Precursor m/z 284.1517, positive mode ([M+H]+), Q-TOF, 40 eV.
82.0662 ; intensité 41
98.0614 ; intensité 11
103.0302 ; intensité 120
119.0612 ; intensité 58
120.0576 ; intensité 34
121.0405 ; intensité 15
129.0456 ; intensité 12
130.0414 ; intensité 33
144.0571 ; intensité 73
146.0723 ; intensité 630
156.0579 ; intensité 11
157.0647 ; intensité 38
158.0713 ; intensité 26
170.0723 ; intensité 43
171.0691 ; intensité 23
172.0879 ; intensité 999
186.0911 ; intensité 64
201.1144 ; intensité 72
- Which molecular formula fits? C15H17N5O
- In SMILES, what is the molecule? Cc1cc(CN2CCN(c3ccc(C#N)cn3)CC2)no1
